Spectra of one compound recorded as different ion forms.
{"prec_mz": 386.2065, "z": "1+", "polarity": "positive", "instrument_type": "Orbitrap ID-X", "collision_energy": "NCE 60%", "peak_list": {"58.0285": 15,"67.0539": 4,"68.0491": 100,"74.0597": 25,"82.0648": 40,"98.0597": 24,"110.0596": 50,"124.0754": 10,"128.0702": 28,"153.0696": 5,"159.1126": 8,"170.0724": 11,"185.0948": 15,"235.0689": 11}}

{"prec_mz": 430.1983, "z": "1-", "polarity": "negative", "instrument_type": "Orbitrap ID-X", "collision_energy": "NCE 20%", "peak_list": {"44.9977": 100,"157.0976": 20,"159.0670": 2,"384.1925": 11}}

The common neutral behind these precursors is 385.1992 from 386.2065 as [M+H]+, 385.2001 from 430.1983 as [M+HCOO]-.
1. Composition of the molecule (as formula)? C21H27N3O4
2. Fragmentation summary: from the [M+H]+ precursor, 128.0702 C6H10NO2+; 110.0596 C6H8NO+; 82.0648 C5H8N+; 74.0597 C3H8NO+; 68.0491 C4H6N+
3. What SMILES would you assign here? CNC(=O)CC1CN(C(=O)NCCc2ccc(OC)c3ccccc23)CC1O
